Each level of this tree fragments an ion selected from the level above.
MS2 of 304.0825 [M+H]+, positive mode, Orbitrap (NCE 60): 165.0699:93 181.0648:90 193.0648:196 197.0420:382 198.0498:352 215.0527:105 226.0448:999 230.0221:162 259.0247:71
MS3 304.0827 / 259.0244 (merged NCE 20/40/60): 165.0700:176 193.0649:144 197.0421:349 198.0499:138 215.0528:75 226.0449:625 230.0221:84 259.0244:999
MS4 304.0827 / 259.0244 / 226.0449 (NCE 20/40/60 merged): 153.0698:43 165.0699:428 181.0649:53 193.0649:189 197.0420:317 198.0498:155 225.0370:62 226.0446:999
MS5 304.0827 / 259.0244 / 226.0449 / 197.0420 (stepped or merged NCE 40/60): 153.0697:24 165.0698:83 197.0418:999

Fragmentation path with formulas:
C16H18NOS2+, minus C2H7N gives C14H11OS2+, minus HS gives C14H10OS+, minus CHO gives C13H9S+
Chemical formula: C16H17NOS2. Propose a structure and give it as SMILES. c1ccc2c(c1)CSc1c(CN(C)C)sc(C)c1C2=O.
